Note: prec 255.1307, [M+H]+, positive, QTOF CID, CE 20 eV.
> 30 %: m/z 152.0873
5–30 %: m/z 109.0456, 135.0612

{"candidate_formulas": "C13H16F2N2O (+1.4 ppm), C11H21F2O2P (-5.1 ppm), C16H15FN2 (+5.9 ppm), C9H23N2O2PS (+6.4 ppm), C13H19FN2S (-7.4 ppm); 15 CHNOPSFCl formulas within 10 ppm", "formula": "C13H16F2N2O", "smiles": "O=C(NCCCF)NC1CC1c1cccc(F)c1"}
